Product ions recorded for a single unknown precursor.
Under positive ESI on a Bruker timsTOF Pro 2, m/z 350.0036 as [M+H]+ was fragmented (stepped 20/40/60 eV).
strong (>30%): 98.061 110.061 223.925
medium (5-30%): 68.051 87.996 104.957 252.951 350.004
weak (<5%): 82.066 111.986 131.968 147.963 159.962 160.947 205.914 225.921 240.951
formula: C11H12ClN3O4S2
groups: amide; sulfonamide; thiophene; aryl chloride
smiles: Cc1noc(C)c1CNC(=O)c1cc(Cl)sc1S(N)(=O)=O
